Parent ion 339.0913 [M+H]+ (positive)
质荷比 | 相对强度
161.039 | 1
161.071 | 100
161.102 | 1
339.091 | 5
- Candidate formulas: C11H13F3N4O5 (+0.6 ppm), C17H14N4O2S (+0.8 ppm), C10H14N10S2 (-1.2 ppm), C11H17Cl2FN6O (+4.5 ppm); 49 CHNOPSFCl formulas within 5 ppm
- State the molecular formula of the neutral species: C17H14N4O2S
- Assign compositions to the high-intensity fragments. 161.071 C9H9N2O+
- Predicted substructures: amide, benzene ring, furan, pyrazole, thiazole
- Proposed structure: Cn1nc(CNC(=O)c2nc3ccccc3s2)cc1-c1ccco1
- Instrument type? Orbitrap ID-X
- CE: NCE 20
